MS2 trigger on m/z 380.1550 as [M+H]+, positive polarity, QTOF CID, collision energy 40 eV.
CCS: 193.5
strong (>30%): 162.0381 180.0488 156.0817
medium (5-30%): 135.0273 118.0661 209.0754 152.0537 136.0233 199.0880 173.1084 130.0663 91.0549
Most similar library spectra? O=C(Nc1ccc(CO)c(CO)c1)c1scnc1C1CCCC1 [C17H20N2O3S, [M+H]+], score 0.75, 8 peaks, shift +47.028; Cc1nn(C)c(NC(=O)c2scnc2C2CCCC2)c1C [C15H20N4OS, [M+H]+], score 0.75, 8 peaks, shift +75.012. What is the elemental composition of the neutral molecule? C20H21N5OS. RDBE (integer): 13. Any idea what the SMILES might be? C1CCC(c2ncsc2C(=O)N2CCc3c(nnn3-c3ccccc3)C2)C1.
